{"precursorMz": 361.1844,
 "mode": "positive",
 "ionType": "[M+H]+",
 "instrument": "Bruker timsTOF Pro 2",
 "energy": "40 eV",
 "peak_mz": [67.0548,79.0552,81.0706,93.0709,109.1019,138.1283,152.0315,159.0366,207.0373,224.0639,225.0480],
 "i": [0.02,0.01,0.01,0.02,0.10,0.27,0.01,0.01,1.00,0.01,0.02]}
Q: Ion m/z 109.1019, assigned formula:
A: C8H13+
Q: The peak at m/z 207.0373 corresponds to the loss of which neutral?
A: C9H18N2
Q: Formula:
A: C19H22F2N4O
Q: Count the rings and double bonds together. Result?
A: 10
Q: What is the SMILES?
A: O=C(NC1CCC2CNCCC2C1)c1ccn(-c2ccc(F)cc2F)n1
